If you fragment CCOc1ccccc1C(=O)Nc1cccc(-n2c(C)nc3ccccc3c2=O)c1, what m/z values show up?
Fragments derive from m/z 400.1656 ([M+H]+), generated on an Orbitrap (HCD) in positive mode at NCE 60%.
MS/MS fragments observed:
strong (>30%): 278.093 250.098 251.106
medium (5-30%): 121.065 370.118 234.079 149.060 252.113
